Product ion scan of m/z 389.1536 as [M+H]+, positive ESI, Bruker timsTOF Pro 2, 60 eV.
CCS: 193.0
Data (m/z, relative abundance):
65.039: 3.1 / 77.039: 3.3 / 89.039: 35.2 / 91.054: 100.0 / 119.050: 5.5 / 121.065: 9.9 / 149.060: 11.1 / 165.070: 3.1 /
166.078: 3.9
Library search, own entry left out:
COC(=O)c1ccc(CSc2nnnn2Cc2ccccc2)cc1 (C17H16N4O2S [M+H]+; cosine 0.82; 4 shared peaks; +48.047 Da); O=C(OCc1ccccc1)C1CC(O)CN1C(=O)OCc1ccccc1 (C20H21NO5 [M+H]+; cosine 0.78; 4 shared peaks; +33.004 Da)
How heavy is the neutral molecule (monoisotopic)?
388.1457
What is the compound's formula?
C20H24N2O4S
Formula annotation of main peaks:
149.060 C9H9O2+; 91.054 C7H7+; 89.039 C7H5+
Does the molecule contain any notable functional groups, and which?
amide, methoxy, sulfonamide, benzene ring, piperazine
Please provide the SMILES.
COCc1cccc(C(=O)N2CCN(S(=O)(=O)Cc3ccccc3)CC2)c1
